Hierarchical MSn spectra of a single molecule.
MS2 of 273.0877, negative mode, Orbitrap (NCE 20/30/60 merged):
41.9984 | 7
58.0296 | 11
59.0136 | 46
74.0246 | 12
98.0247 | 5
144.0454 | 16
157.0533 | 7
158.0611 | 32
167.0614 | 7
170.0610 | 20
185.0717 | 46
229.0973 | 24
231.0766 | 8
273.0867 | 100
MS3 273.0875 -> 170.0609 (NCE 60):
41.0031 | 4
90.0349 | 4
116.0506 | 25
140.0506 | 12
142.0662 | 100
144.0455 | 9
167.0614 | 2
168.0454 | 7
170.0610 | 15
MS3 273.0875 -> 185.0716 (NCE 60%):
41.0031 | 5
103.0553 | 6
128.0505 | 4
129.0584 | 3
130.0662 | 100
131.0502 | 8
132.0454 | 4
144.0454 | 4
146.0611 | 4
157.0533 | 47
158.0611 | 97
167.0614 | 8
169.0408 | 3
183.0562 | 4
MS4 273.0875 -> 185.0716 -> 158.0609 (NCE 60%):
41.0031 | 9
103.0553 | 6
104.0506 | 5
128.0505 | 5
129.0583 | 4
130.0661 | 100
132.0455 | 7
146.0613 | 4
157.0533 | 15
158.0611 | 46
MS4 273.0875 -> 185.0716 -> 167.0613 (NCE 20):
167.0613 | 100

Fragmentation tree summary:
C14H13N2O4- -(C3H5NO3)-> C11H8NO-
C14H13N2O4- -(C3H4O3)-> C11H9N2O- -(CHN)-> C10H8NO-
C14H13N2O4- -(C3H4O3)-> C11H9N2O- -(H2O)-> C11H7N2-
Adduct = [M-H]-
Formula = C14H14N2O4
Class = Amino acids, peptides, and analogues
Smiles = CC(=O)NC(Cc1c[nH]c2ccccc(=O)c12)C(=O)O
